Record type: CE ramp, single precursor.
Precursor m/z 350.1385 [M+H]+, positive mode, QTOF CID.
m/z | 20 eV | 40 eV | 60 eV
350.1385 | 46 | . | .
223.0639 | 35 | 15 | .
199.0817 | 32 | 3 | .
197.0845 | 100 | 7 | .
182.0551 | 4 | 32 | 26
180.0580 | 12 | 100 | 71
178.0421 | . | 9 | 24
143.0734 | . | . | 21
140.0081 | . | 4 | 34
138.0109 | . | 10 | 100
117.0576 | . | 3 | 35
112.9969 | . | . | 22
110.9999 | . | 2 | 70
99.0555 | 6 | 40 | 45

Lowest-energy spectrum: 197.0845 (C10H14ClN2+) on top. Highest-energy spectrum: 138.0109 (C7H5ClN+) on top.
1. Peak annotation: 223.0639 C11H12ClN2O+, 197.0845 C10H14ClN2+, 180.0580 C10H11ClN+, 178.0421 C10H9ClN+, 143.0734 C10H9N+, 138.0109 C7H5ClN+, 117.0576 C8H7N+, 110.9999 C6H4Cl+
2. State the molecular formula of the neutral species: C16H20ClN5O2
3. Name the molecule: 1-[1-(4-chlorophenyl)pyrrolidin-3-yl]-3-[2-(3-methyl-1,2,4-oxadiazol-5-yl)ethyl]urea
4. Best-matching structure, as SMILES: Cc1noc(CCNC(=O)NC2CCN(c3ccc(Cl)cc3)C2)n1
